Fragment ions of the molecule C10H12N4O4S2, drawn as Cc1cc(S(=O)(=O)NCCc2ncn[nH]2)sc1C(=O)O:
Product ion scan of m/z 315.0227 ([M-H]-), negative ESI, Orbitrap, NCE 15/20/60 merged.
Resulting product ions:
41.0141:4 77.9650:5[NO2S-] 82.0406:36[C3H4N3-] 97.0113:7[C5H5S-] 108.0437:3 109.0515:8[C4H5N4-] 111.0144:2 175.9839:24[C5H6NO2S2-] 271.0324:100[C9H11N4O2S2-] 315.0224:3[C10H11N4O4S2-]
